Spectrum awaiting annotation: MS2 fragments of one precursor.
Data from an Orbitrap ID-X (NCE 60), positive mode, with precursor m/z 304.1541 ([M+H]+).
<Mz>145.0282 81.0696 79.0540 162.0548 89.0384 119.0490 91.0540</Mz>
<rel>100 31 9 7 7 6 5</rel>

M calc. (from [M+H]+): 304.1541 - 1.0073 = 303.1468 Da
5 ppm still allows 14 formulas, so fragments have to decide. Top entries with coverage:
C17H21NO4 -0.8 ppm, 100%
C8H23FN5O4P -1.1 ppm, 65%
C11H22N5O3P +2.6 ppm, 35%
C10H21N7O2S -3.0 ppm, 35%
C10H18FN7O3 +4.3 ppm, 35%
best_formula=C17H21NO4 ppm_error=-0.8 rdbe=8
Diagnostic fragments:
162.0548 C9H8NO2+, loss of C8H14O2
145.0282 C9H5O2+, loss of C8H17NO2
89.0384 C7H5+, loss of C10H17NO4
81.0696 C6H9+, loss of C11H13NO4
79.0540 C6H7+, loss of C11H15NO4
Interpreted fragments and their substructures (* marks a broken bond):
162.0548 *NC(=O)c1cc2ccccc2o1
145.0282 *C(=O)c1cc2ccccc2o1
81.0696 *CC1(*)CCCC1
79.0540 *CC1(*)CCCC1
The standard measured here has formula C17H21NO4 and structure O=C(NCC1(OCCO)CCCC1)c1cc2ccccc2o1.
